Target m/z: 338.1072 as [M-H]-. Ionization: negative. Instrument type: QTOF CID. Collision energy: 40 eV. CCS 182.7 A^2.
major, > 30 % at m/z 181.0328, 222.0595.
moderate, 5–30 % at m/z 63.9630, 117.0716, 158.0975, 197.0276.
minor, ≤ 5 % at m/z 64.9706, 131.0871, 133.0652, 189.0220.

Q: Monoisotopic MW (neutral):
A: 339.1140
Q: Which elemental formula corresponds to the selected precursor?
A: C16H20NO5S-
Q: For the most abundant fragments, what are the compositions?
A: 222.0595 C11H12NO2S-; 181.0328 C9H9O2S-; 117.0716 C9H9-
Q: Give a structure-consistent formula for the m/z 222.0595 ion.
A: C11H12NO2S-
Q: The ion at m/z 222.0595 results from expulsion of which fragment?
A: C5H8O3
Q: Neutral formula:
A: C16H21NO5S
Q: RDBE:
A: 7
Q: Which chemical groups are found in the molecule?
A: carboxylic acid, sulfonamide, benzene ring, morpholine
Q: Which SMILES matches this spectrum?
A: OC(=O)C1COC(C)(C)CN1S(=O)(=O)c1ccc(C2CC2)cc1
